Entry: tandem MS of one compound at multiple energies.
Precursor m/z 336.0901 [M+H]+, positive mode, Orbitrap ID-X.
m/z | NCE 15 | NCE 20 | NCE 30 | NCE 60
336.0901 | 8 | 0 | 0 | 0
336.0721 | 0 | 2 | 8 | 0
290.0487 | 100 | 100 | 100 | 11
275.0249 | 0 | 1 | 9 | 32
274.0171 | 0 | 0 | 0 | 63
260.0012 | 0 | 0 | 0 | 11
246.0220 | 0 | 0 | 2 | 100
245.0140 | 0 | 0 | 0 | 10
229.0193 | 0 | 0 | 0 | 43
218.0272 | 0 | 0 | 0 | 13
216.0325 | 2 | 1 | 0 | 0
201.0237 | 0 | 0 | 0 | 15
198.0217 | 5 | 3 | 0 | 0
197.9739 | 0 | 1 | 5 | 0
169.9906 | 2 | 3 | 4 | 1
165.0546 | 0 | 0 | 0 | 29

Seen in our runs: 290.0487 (C14H12NO4S+) tops the low-energy scan, 246.0220 (C12H8NO3S+) tops the high-energy scan.
fragments	290.0487 C14H12NO4S+, 275.0249 C13H9NO4S+, 274.0171 C13H8NO4S+, 260.0012 C12H6NO4S+, 246.0220 C12H8NO3S+, 245.0140 C12H7NO3S+, 229.0193 C12H7NO2S+, 218.0272 C11H8NO2S+
formula	C16H17NO5S
smiles	CCOC(=O)c1nc(C)sc1C(=O)c1ccc(OC)c(OC)c1
